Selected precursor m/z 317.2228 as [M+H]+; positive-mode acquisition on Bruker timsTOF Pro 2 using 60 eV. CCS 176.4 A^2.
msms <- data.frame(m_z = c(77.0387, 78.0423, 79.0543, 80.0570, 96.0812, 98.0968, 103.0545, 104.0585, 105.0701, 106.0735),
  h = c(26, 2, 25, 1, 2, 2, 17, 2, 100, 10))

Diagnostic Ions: 77.0387 = phenyl
Formula: C19H28N2O2
Groups: amide, alcohol, tertiary amine, benzene ring, piperidine
Smiles: Cc1ccc(CN2CCC(CNC(=O)C3(O)CCC3)CC2)cc1
